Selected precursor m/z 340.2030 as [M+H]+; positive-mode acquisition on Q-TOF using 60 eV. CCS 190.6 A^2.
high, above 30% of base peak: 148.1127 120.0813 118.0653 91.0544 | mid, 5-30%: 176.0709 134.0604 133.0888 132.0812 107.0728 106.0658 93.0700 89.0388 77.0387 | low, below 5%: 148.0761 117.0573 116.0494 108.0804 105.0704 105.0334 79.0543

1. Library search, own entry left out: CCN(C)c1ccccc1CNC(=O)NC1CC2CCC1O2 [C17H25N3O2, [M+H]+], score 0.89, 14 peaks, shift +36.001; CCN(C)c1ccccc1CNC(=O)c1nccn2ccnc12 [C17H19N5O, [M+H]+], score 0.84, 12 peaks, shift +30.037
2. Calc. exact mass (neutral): 339.1947
3. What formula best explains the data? C20H25N3O2
4. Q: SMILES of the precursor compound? CCN(C)c1ccccc1CNC(=O)c1ccc(CNC(C)=O)cc1
5. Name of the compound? 4-(acetamidomethyl)-N-({2-[ethyl(methyl)amino]phenyl}methyl)benzamide
